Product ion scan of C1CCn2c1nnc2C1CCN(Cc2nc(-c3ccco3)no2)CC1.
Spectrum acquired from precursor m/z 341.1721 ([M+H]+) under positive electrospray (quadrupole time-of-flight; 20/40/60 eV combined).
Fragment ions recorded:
96.081 | 100 C6H10N+; 205.145 | 92 C11H17N4+;
341.173 | 37 C17H21N6O2+; 94.065 | 7 C6H8N+;
136.088 | 4 C7H10N3+; 176.121 | 3
